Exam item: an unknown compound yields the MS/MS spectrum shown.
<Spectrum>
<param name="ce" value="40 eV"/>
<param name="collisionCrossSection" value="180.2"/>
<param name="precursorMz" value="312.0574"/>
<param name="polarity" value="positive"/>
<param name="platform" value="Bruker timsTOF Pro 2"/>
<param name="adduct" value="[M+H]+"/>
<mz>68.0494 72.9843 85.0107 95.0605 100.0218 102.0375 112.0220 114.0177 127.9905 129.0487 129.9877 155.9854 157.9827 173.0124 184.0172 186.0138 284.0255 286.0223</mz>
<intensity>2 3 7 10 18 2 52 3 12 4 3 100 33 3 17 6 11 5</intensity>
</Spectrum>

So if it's [M+H]+, the molecule itself is 312.0574 - 1.0073 = 311.0501 Da.
Taking C13H14ClN3O2S from the 71 candidates at 10 ppm (+1.9 ppm error, RDBE 8).
Breaking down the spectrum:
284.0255 C11H11ClN3O2S+, loss of ethylene (C2H4)
155.9854 C6H3ClNO2+, loss of C7H12N2S
129.0487 C5H9N2S+, loss of C8H6ClNO2
127.9905 C5H3ClNO+, loss of C8H12N2OS
112.0220 C5H6NS+, loss of C8H9ClN2O2
100.0218 C4H6NS+, loss of C9H9ClN2O2
Annotation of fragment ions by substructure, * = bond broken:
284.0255 *Oc1ncc(C(=O)NCc2scnc2C)cc1Cl
155.9854 *Oc1ncc(C(*)=O)cc1Cl
129.0487 *NCc1scnc1C
127.9905 *Oc1ncc(*)cc1Cl
Identified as CCOc1ncc(C(=O)NCc2scnc2C)cc1Cl (molecular formula C13H14ClN3O2S).
